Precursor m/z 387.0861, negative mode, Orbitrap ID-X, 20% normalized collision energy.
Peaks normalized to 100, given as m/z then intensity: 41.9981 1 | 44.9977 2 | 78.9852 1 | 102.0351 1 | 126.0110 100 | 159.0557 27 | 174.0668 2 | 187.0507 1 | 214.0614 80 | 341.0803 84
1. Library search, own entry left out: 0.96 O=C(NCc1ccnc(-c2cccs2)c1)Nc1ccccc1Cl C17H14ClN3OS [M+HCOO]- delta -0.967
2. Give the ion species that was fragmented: [M+HCOO]-
3. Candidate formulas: C11H16F2N2O8 (+1.2 ppm), C17H15ClN4O2 (-1.3 ppm), C8H17ClFN8O2P (-1.7 ppm), C9H17Cl2FN8O (-2.2 ppm); 49 CHNOPSFCl formulas within 5 ppm
4. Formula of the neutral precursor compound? C17H15ClN4O2
5. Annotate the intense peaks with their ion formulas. 341.0803 C17H14ClN4O2-; 214.0614 C11H8N3O2-; 159.0557 C9H7N2O-; 126.0110 C6H5ClN-
6. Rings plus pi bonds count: 12
7. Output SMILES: Cn1nc(CNC(=O)Nc2ccccc2Cl)c2ccccc2c1=O
